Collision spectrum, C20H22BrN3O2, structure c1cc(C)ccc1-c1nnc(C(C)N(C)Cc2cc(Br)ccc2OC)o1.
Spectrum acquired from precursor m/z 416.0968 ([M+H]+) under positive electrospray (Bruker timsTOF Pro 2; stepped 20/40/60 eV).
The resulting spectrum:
strong (>30%): 168.9653 198.9758 256.0336
medium (5-30%): 90.0466 92.0623
